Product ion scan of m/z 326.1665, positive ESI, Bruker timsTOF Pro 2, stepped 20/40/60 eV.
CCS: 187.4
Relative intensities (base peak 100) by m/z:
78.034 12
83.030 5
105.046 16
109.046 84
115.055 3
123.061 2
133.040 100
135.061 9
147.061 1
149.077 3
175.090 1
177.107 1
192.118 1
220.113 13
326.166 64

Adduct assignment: [M+H]+
Top-ranked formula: C19H20FN3O
Structure, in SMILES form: Cn1cc(C#N)cc1C(=O)N1CCC(Cc2ccc(F)cc2)CC1
